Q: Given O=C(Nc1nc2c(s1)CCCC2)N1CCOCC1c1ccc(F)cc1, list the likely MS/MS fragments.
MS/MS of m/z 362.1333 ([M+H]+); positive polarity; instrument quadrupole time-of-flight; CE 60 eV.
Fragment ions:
(70.0295 8%) [C3H4NO+] (79.0548 16%) (127.0329 23%) [C5H7N2S+] (138.9967 13%) (153.0121 32%) [C6H5N2OS+] (155.0643 43%) [C7H11N2S+] (181.0435 100%) [C8H9N2OS+]
CCS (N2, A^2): 184.2
